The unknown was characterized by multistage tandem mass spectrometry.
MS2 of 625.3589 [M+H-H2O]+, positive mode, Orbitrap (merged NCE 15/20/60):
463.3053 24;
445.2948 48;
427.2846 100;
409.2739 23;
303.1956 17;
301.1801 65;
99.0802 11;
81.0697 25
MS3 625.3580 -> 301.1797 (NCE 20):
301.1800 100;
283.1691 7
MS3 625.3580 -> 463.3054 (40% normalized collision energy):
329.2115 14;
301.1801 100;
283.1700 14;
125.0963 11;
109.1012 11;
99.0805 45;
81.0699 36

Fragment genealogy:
C33H53O11+ -(C14H28O8)-> C19H25O3+
C33H53O11+ -(C6H10O5)-> C27H43O6+
- From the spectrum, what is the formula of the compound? C33H54O12
- Chemotaxonomic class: Steroids and steroid derivatives / Bile acids, alcohols and derivatives
- Identify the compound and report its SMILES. CC(C)(CCC(O)C(C)(O)C1CCC2(O)C3=CC(=O)C4CC(O)C(O)CC4(C)C3CCC12C)OC1OC(CO)C(O)C(O)C1O
